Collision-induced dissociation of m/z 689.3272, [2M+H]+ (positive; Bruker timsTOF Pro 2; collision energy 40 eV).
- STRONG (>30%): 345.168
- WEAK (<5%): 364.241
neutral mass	344.1597
formula	C16H20N6O3
precursor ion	C32H41N12O6+
